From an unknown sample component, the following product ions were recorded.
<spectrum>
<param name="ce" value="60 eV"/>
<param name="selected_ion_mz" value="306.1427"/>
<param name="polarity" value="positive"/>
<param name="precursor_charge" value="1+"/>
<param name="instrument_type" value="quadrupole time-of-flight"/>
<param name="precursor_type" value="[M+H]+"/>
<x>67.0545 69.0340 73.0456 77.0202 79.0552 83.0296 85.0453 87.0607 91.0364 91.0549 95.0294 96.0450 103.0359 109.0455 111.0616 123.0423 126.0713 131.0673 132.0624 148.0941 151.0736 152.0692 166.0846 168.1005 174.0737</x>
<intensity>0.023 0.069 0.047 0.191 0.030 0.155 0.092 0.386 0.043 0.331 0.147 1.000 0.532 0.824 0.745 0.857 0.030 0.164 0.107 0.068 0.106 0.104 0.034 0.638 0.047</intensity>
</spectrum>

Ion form [M+H]+; neutral M computed as 306.1427 - 1.0073 = 305.1354.
With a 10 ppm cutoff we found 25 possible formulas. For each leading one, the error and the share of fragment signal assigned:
C14H22F2NO2P -0.7 ppm, 100%
C13H18F3N3O2 +1.0 ppm, 100%
C16H17F2N3O +4.8 ppm, 89%
C13H21F2N3OS -6.3 ppm, 89%
Candidate C13H18F3N3O2 preferred (+1.0 ppm, RDBE 5); candidates such as C14H22F2NO2P achieve the same coverage only with more heteroatom kinds.
Fragment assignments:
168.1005 C7H13F3N+, loss of C6H6N2O2
151.0736 C7H10F3+, loss of C6H9N3O2
132.0624 C6H8F2N+, loss of C7H11FN2O2
131.0673 C7H9F2+, loss of C6H10FN3O2
123.0423 C5H6F3+, loss of C8H13N3O2
103.0359 C5H5F2+, loss of C8H14FN3O2
87.0607 C5H8F+, loss of C8H11F2N3O2
83.0296 C5H4F+, loss of C8H15F2N3O2
77.0202 C3H3F2+, loss of C10H16FN3O2
Likely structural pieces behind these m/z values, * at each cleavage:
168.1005 *N1CCCC(CC(F)(F)F)C1
151.0736 *CCCC(C*)CC(F)(F)F
Compound: N-[(5-methyl-1,3-oxazol-4-yl)methyl]-3-(2,2,2-trifluoroethyl)piperidine-1-carboxamide. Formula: C13H18F3N3O2. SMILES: Cc1ocnc1CNC(=O)N1CCCC(CC(F)(F)F)C1.
